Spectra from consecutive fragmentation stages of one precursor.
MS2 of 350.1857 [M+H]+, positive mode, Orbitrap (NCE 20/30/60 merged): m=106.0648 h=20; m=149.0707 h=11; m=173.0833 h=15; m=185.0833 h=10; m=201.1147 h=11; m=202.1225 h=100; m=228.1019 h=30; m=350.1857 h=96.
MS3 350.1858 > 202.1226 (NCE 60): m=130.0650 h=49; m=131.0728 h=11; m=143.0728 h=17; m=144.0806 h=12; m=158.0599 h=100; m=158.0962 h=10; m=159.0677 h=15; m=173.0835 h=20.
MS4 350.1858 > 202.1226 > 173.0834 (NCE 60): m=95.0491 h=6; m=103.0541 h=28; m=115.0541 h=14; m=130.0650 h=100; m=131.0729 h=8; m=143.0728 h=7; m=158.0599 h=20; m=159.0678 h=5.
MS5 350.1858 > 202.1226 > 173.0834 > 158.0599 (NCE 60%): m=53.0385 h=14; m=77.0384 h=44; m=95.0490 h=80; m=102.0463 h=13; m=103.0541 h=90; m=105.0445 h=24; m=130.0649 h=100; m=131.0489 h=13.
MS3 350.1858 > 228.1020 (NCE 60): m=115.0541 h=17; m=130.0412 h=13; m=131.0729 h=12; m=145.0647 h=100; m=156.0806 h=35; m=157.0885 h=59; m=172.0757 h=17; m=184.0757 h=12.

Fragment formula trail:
C21H24N3O2+ -(C8H8N2O)-> C13H16NO+ -(C2H5)-> C11H11NO+ -(CH3)-> C10H8NO+
C21H24N3O2+ -(C7H10N2)-> C14H14NO2+
- Predicted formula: C21H23N3O2
- SMILES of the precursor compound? CCn1cc(-c2ccc(OC)cc2)cc1C(=O)NC(C)c1cccnc1
- Structure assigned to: 1-ETHYL-4-(4-METHOXYPHENYL)-N-[1-(PYRIDIN-3-YL)ETHYL]-1H-PYRROLE-2-CARBOXAMIDE
